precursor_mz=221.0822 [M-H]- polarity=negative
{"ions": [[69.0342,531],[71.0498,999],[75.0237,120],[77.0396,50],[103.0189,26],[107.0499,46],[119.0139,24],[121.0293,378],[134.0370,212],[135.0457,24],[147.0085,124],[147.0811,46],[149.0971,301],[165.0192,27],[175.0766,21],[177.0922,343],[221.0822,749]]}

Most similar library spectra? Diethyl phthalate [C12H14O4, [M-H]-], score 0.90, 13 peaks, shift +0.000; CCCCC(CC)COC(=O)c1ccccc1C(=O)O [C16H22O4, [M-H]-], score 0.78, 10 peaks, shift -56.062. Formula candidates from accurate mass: C12H14O4 (+1.2 ppm), C10H16F2OS (+2.2 ppm), C9H15FO5 (-3.9 ppm), C13H10N4 (-4.8 ppm). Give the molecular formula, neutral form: C12H14O4. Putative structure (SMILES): CCCCOC(=O)c1ccccc1C(=O)O. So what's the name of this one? Monobutyl phthalate. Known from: Oecophylla smaragdina. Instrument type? Orbitrap ID-X, MSn scans merged into one pseudo-MS2. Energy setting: NCE 20/30/40/60 merged.
